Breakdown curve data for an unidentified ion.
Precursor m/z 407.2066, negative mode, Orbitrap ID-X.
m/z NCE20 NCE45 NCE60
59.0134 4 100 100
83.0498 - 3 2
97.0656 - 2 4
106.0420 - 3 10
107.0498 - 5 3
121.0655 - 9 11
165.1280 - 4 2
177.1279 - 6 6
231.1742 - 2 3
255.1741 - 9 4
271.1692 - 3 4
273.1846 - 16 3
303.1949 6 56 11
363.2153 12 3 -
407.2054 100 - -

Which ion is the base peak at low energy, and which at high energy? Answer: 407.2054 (C22H31O7-) and 59.0134 (C2H3O2-), respectively.
{"adduct": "[M-H]-", "fragments": "363.2153 C21H31O5-; 303.1949 C19H27O3-; 273.1846 C18H25O2-; 121.0655 C8H9O-; 59.0134 C2H3O2-", "formula": "C22H32O7", "class": "Organoheterocyclic compounds > Naphthofurans", "smiles": "C(O)C1(C)CCCC2(C)C3CC4(O)OC(=O)C=C4C(C)C3C(O)C(OC(C)=O)C12"}
